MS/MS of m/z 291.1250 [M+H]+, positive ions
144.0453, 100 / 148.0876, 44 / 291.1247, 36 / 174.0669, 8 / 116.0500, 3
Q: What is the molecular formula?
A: C17H14N4O
Q: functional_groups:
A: amide; benzene ring; indole; imidazole
Q: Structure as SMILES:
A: Cn1c(NC(=O)c2cccc3cc[nH]c23)nc2ccccc21
Q: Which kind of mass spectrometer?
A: Bruker timsTOF Pro 2
Q: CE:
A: 20 eV
